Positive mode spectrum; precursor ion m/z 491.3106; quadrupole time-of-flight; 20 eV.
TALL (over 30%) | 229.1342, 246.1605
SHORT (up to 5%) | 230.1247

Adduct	[2M+H]+
Formula	C14H19N3O
Precursor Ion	C28H39N6O2+
Name	N-[(1R,2R)-1-amino-2,3-dihydro-1H-inden-2-yl]pyrrolidine-1-carboxamide
Smiles	NC1c2ccccc2CC1NC(=O)N1CCCC1
